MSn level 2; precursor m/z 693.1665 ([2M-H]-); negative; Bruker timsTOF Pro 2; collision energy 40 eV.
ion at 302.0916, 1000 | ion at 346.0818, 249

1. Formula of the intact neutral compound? C17H12F3N3O2
2. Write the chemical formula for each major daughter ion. 302.0916 C16H11F3N3-
3. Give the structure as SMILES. n1c(C=Cc2cn(C)nc2C(F)F)cc(C(=O)O)c2ccc(F)cc12
4. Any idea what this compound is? 2-{2-[3-(difluoromethyl)-1-methyl-1H-pyrazol-4-yl]ethenyl}-7-fluoroquinoline-4-carboxylic acid
